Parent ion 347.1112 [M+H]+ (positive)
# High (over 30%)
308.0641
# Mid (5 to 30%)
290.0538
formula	C17H13F3N4O
precursor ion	C17H14F3N4O+
fragments	290.0538 C14H7F3N3O+
smiles	O=C(NCC=C)c1cnn2c(C(F)(F)F)cc(-c3ccccc3)nc12
instrument	Orbitrap ID-X
collision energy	30% (normalized)
